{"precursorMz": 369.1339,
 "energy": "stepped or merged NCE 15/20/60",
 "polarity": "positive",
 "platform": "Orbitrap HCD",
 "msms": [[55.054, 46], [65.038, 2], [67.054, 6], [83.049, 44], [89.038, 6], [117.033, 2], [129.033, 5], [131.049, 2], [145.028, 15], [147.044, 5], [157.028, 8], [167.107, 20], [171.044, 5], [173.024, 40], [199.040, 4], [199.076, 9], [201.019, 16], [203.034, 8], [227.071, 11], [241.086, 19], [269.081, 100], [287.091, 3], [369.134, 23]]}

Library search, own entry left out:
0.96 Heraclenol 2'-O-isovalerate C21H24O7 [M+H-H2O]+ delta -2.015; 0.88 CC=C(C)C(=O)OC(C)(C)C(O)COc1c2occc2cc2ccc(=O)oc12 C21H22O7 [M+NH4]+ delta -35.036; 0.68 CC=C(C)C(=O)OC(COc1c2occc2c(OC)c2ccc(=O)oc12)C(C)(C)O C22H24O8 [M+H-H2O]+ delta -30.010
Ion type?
[M+H-H2O]+
Which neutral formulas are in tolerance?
C15H28Cl2N2O5 (-0.9 ppm), C21H22O7 (+1.6 ppm), C19H27FO3S2 (-3.6 ppm); 63 CHNOPSFCl formulas within 5 ppm
Formula:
C21H22O7
Rings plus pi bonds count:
11
What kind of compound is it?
Phenylpropanoids and polyketides > Coumarins and derivatives > Furanocoumarins
Common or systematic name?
Tomasin
Give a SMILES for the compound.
CC=C(C)C(=O)OC(COc1c2occc2cc2ccc(=O)oc12)C(C)(C)O
